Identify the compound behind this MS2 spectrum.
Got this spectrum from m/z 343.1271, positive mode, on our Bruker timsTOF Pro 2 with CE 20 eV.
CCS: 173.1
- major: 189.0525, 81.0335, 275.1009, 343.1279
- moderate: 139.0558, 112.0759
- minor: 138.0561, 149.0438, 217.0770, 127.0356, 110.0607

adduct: [M+H]+
neutral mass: 342.1191
precursor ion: C16H18F3N2O3+
formula: C16H17F3N2O3
groups: methoxy; urea; benzene ring; furan; aryl fluoride
smiles: COc1ccc(C(NC(=O)N(C)Cc2ccco2)C(F)F)cc1F
